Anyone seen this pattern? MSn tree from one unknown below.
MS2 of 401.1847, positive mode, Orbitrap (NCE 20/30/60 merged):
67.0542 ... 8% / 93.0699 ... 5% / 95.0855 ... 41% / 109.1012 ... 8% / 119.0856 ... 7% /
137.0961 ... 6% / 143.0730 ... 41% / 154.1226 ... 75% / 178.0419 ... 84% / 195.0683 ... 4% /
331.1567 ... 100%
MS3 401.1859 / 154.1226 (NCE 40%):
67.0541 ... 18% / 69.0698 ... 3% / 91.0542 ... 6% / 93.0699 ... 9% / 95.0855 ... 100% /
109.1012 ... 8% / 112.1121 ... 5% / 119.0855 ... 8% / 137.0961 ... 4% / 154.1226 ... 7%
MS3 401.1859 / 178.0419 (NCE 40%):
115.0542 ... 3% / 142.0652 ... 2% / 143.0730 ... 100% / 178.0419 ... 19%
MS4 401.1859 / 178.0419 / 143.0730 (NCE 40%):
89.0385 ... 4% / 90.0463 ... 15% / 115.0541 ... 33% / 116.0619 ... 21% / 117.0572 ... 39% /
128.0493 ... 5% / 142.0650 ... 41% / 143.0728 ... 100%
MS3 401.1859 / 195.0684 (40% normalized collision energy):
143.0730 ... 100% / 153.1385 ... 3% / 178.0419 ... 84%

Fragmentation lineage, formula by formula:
C20H26ClN6O+, minus C11H10ClN5 gives C9H16NO+
C20H26ClN6O+, minus C10H17N5O gives C10H9ClN+, minus Cl gives C10H9N+
C20H26ClN6O+, minus C10H14N4O gives C10H12ClN2+
Ionization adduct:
[M+H]+
What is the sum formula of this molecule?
C20H25ClN6O
Which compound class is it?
Indoles
SMILES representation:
O=C(CC1(Cn2cnnn2)CCCCC1)NCCc1c[nH]c2ccc(Cl)cc12
